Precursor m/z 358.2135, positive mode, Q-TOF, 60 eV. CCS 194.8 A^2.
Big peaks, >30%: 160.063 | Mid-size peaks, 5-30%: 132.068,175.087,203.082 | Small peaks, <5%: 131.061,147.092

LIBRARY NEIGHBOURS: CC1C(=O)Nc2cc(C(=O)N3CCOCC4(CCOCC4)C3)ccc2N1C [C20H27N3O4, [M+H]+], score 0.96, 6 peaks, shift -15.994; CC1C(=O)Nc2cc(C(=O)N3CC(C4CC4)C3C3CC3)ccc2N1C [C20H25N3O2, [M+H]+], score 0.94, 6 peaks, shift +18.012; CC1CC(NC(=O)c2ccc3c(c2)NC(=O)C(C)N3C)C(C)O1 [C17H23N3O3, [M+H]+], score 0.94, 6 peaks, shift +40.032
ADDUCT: [M+H]+
FORMULA: C20H27N3O3
SMILES: CC1C(=O)Nc2cc(C(=O)N3CCC(C4CCCO4)CC3)ccc2N1C
NAME: 3,4-dimethyl-7-[4-(oxolan-2-yl)piperidine-1-carbonyl]-1,2,3,4-tetrahydroquinoxalin-2-one
